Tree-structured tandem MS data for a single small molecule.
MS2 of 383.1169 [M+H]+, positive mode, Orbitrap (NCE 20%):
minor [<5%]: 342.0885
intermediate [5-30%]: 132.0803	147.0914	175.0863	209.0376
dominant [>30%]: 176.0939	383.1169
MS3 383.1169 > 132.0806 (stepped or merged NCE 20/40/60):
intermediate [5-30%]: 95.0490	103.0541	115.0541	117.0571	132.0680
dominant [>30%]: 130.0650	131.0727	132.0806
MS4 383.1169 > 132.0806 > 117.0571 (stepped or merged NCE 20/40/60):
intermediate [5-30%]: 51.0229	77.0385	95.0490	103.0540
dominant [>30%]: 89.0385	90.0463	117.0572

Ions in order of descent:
C19H19N4O3S+ -(C10H9N3O3S)-> C9H10N+ -(CH3)-> C8H7N+
formula: C19H18N4O3S
smiles: O=C1CCCc2cc(NS(=O)(=O)c3cnn(-c4ccccc4)c3)ccc2N1
